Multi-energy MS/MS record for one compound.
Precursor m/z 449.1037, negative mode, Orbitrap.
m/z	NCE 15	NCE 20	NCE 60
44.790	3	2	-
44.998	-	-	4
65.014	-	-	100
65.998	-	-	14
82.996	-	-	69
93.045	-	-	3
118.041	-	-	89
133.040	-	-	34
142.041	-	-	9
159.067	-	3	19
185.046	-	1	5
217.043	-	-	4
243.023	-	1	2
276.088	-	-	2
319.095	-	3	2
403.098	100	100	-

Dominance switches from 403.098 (C20H15N6O2S-) to 65.014 (C3HN2-) across the collision energy range.
Which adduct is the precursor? [M+HCOO]-
Provide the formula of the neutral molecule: C20H16N6O2S
Connectivity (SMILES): Nc1c(C(=O)Nc2cccc(NC(=O)c3cccs3)c2)cnn1-c1ccccn1
